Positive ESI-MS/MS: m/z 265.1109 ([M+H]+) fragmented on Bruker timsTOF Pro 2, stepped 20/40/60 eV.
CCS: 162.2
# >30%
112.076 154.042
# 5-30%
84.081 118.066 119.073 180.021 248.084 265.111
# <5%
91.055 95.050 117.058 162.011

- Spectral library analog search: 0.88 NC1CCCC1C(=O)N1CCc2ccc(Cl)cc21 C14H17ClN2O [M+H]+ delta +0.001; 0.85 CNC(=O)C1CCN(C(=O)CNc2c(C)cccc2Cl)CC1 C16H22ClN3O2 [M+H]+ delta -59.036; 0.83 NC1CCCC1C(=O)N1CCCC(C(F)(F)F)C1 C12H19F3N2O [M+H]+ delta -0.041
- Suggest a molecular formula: C14H17ClN2O
- Which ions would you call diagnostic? 91.055 = benzyl/tropylium
- Suggested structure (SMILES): NC1CCCC1C(=O)N1CCc2c(Cl)cccc21
- Name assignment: 2-(4-chloro-2,3-dihydro-1H-indole-1-carbonyl)cyclopentan-1-amine
